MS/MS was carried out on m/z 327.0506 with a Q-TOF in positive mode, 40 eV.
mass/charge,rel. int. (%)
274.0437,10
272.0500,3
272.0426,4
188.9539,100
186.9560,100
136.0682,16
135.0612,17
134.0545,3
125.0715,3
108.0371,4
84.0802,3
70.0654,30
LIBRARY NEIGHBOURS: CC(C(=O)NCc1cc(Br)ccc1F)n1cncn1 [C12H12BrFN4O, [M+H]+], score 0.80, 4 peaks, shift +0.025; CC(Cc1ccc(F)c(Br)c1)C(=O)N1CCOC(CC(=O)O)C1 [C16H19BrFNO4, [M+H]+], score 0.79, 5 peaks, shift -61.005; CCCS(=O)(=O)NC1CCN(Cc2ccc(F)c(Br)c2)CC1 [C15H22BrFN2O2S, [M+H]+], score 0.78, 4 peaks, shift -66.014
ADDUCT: [M+H]+
FORMULA: C14H16BrFN2O
RDBE: 7
GROUPS: amide; nitrile; benzene ring; aryl fluoride; aryl bromide
SMILES: CC(C)(C#N)C(=O)NCCCc1ccc(Br)cc1F
